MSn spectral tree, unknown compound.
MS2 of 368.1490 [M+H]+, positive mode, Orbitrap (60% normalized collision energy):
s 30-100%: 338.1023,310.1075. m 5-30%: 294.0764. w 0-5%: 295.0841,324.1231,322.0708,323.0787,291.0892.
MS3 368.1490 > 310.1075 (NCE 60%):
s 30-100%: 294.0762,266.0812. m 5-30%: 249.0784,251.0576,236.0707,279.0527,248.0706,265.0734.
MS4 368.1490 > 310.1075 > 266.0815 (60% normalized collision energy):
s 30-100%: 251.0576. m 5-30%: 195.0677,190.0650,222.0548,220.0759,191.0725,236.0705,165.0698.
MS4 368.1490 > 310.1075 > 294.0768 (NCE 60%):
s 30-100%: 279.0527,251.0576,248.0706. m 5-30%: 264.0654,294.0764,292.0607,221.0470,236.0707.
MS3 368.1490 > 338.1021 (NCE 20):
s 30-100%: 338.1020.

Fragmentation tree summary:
C21H22NO5+ -(C3H6O)-> C18H16NO4+ -(C2H4O)-> C16H12NO3+
C21H22NO5+ -(C3H6O)-> C18H16NO4+ -(CH4)-> C17H12NO4+
C21H22NO5+ -(C2H6)-> C19H16NO5+
Formula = C21H21NO5
Name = Oxypalmatine
Smiles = COc1cc2c(cc1OC)-c1cc3ccc(OC)c(OC)c3c(=O)n1CC2
